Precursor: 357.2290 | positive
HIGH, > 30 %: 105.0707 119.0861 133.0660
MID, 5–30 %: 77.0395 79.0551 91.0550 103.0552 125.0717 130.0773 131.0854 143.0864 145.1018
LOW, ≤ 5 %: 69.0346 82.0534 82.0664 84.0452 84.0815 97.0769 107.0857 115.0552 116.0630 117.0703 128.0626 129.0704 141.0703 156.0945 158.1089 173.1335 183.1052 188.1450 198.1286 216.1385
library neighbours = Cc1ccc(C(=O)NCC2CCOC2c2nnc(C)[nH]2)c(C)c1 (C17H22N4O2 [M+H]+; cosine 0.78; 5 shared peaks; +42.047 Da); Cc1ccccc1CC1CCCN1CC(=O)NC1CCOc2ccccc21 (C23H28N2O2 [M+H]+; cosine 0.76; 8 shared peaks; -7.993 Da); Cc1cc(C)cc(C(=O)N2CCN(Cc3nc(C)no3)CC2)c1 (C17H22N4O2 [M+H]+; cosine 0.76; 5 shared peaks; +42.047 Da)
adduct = [M+H]+
candidate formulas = C14H34Cl2N6 (-1.3 ppm), C20H28N4O2 (+1.4 ppm), C19H33ClN2O2 (-3.7 ppm); 36 CHNOPSFCl formulas within 10 ppm
formula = C20H28N4O2
precursor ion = C20H29N4O2+
fragments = 125.0717 C6H9N2O+; 119.0861 C9H11+; 105.0707 C8H9+; 103.0552 C8H7+; 77.0395 C6H5+
diagnostic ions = 91.0550 = benzyl/tropylium, 77.0395 = phenyl
smiles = Cc1noc(CCCNC(=O)N2CCCCC2c2cccc(C)c2C)n1
name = 2-(2,3-dimethylphenyl)-N-[3-(3-methyl-1,2,4-oxadiazol-5-yl)propyl]piperidine-1-carboxamide
instrument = Bruker timsTOF Pro 2
collision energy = 60 eV
ccs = 185.5
